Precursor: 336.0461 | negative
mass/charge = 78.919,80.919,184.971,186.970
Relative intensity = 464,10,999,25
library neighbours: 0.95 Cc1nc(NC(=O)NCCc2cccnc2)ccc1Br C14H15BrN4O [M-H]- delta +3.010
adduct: [M-H]-
neutral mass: 337.0538
formula: C13H16BrN5O
diagnostic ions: 78.919 = bromide
smiles: Cc1nc(NC(=O)NCCc2ccnn2C)ccc1Br
instrument: Bruker timsTOF Pro 2
collision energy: stepped 20/40/60 eV
ccs: 171.2
